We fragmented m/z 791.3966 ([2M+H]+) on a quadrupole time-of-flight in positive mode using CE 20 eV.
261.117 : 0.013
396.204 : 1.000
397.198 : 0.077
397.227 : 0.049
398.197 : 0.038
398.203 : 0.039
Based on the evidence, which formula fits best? C21H25N5O3
